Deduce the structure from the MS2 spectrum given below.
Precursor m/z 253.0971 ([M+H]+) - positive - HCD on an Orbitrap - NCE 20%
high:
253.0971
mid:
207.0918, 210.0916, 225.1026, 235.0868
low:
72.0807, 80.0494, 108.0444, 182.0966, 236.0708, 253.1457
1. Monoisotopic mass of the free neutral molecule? 252.0899
2. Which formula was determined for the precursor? C15H13N2O2+
3. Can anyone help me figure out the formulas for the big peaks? 235.0868 C15H11N2O+; 225.1026 C14H13N2O+; 210.0916 C14H12NO+; 207.0918 C14H11N2+; 182.0966 C13H12N+
4. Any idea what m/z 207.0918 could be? C14H11N2+
5. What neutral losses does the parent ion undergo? H2O (water) to 235.0868, CO (carbon monoxide) to 225.1026, CHNO (isocyanic acid) to 210.0916
6. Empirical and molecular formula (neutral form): C15H12N2O2
7. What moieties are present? imide, benzene ring
8. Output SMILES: Cn1cccc1C=C1C(=O)NC(=O)c2ccccc21
